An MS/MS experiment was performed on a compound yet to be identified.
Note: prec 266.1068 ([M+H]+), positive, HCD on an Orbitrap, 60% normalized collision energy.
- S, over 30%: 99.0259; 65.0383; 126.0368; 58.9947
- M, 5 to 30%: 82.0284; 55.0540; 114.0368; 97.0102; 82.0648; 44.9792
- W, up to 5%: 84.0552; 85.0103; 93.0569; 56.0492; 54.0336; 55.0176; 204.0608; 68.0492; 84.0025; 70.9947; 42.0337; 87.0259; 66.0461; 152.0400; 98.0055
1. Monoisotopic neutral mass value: 265.0997
2. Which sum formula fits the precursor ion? C11H16N5OS+
3. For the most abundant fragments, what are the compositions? 126.0368 C6H8NS+, 114.0368 C5H8NS+, 97.0102 C5H5S+, 84.0552 C3H6N3+, 56.0492 C3H6N+
4. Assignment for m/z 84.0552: C3H6N3+
5. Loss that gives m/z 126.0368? C5H8N4O
6. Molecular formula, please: C11H15N5OS
7. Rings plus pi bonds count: 7
8. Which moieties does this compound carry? amide, thiazole
9. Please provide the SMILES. CCc1cnc(CN(C)C(=O)c2cnnn2C)s1
